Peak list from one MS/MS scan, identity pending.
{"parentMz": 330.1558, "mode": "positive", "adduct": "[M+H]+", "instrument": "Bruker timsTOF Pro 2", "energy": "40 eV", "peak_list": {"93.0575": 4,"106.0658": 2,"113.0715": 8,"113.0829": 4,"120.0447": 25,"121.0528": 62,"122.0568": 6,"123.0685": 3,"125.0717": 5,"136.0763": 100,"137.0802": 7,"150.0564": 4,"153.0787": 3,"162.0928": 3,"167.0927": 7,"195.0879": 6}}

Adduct [M+H]+ -> M = 330.1558 - 1.0073 = 329.1485 Da
Of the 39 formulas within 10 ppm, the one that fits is C16H19N5O3 (-0.8 ppm, RDBE 10).
Formulas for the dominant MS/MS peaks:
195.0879 C8H11N4O2+, loss of C8H9NO
167.0927 C7H11N4O+, loss of C9H9NO2
153.0787 C6H9N4O+, loss of C10H11NO2
150.0564 C8H8NO2+, loss of C8H12N4O
136.0763 C8H10NO+, loss of C8H10N4O2
121.0528 C5H5N4+, loss of C11H15NO3
120.0447 C7H6NO+, loss of C9H14N4O2
113.0829 C4H9N4+, loss of C12H11NO3
93.0575 C6H7N+, loss of C10H13N4O3
The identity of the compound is COc1ccccc1N1CC(C(=O)Nc2nnn(C)c2C)CC1=O, formula C16H19N5O3.
